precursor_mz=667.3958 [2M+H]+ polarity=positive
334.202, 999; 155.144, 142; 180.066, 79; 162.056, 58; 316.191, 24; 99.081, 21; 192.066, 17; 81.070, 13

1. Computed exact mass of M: 333.1940
2. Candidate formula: C19H27NO4
3. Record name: 3-({[(2-tert-butyloxan-3-yl)methyl]carbamoyl}methyl)benzoic acid
4. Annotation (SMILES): CC(C)(C)C1OCCCC1CNC(=O)Cc1cccc(C(=O)O)c1
5. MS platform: Bruker timsTOF Pro 2
6. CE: stepped 20/40/60 eV
7. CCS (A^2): 263.0
